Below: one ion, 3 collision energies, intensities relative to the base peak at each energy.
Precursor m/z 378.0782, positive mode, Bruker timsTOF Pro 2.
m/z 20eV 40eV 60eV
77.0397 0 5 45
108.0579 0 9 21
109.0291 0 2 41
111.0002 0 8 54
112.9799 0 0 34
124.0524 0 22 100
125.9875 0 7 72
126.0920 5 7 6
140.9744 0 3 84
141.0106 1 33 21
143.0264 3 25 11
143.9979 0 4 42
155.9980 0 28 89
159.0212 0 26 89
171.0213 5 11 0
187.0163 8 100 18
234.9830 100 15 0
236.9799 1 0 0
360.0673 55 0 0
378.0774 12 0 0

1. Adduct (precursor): [M+H]+
2. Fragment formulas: 360.0673 C15H19ClNO5S+, 234.9830 C8H8ClO4S+, 171.0213 C8H8ClO2+, 159.0212 C7H8ClO2+, 143.0264 C7H8ClO+, 141.0106 C7H6ClO+, 111.0002 C6H4Cl+, 109.0291 C6H5O2+
3. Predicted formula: C15H20ClNO6S
4. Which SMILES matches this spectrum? COc1cc(OC)c(S(=O)(=O)N2CCCC(CC(=O)O)C2)cc1Cl
